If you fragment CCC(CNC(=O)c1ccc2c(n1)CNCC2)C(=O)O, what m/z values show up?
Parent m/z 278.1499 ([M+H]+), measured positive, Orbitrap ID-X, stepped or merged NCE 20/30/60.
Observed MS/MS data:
55.0540 79
79.0539 7
83.0487 89
106.0647 15
133.0756 100
134.0596 7
151.0862 45
160.0864 8
179.0812 26
190.0971 47
260.1389 64
278.1498 37
